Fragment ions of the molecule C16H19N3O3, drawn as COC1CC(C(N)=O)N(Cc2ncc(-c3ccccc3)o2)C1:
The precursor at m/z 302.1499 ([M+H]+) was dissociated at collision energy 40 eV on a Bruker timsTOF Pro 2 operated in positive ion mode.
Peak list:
```text
[77.0401,3]
[100.0767,16]
[103.0553,100]
[105.0349,4]
[158.0612,48]
```
Collision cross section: 171.9
